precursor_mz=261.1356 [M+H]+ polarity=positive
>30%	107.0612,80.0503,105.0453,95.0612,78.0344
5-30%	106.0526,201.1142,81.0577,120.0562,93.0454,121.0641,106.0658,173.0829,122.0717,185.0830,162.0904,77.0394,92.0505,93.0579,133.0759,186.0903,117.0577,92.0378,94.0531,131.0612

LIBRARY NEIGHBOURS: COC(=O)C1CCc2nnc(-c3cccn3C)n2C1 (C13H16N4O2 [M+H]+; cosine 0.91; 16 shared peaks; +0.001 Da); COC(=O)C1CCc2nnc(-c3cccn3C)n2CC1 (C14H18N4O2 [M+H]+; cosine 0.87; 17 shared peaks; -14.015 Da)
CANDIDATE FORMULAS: C13H16N4O2 (+3.8 ppm), C8H17ClN8 (+7.1 ppm), C10H20N4O2S (-9.1 ppm); 12 CHNOPSFCl formulas within 10 ppm
FORMULA: C13H16N4O2
FRAGMENTS: 201.1142 C11H13N4+; 120.0562 C6H6N3+; 107.0612 C6H7N2+; 106.0526 C6H6N2+; 105.0453 C6H5N2+; 81.0577 C5H7N+; 80.0503 C5H6N+; 78.0344 C5H4N+
NAME: methyl 3-(1-methyl-1H-pyrrol-2-yl)-5H,6H,7H,8H-[1,2,4]triazolo[4,3-a]pyridine-7-carboxylate
SMILES: COC(=O)C1CCn2c(nnc2-c2cccn2C)C1
INSTRUMENT: Bruker timsTOF Pro 2
COLLISION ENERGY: 60 eV
CCS: 158.5
